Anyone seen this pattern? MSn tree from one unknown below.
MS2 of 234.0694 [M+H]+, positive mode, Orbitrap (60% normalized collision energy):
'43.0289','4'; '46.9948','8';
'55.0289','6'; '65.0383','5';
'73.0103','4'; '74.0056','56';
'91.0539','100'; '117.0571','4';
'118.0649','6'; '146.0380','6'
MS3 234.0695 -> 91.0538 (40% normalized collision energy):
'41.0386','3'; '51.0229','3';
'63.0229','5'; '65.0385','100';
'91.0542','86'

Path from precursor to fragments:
C11H12N3OS+ -(C4H5N3OS)-> C7H7+
What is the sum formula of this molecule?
C11H11N3OS
Any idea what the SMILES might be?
c1(=O)nc(SC)[nH]nc1Cc1ccccc1
